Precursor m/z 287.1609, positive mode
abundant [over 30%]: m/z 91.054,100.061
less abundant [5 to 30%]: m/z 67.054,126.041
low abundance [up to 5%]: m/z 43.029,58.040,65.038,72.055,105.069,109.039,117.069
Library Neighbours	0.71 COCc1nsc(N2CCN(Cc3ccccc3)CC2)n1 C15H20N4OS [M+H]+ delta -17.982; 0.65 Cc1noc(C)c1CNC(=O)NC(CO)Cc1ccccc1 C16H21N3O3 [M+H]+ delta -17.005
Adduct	[M+H]+
Neutral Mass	286.1542
Candidate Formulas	C14H26N2S2 (-0.4 ppm), C14H18N6O (-2.0 ppm), C16H21F3O (-2.9 ppm), C16H27ClS (+5.0 ppm); 9 CHNOPSFCl formulas within 5 ppm
Formula	C14H18N6O
Groups	urea; benzene ring
Smiles	Cn1nnc(NC(=O)NCC2CC(c3ccccc3)C2)n1
Instrument	Orbitrap ID-X
Collision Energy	NCE 60%
